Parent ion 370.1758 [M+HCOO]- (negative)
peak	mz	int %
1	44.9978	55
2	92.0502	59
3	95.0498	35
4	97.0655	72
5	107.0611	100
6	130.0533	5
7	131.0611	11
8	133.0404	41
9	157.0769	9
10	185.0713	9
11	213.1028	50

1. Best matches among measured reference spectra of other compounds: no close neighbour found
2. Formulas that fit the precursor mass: C16H27ClF3N (-2.5 ppm), C12H28N3O5P (+2.9 ppm), C19H23N3O2 (-4.4 ppm); 15 CHNOPSFCl formulas within 5 ppm
3. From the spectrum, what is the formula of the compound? C19H23N3O2
4. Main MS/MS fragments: 213.1028 C13H13N2O-; 157.0769 C10H9N2-; 133.0404 C7H5N2O-; 131.0611 C8H7N2-; 107.0611 C6H7N2-; 97.0655 C6H9O-; 95.0498 C6H7O-; 92.0502 C6H6N-
5. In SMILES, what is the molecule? Nc1ccccc1NC(=O)CCCCCC(=O)Nc1ccccc1
6. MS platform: Orbitrap ID-X
7. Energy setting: NCE 60%
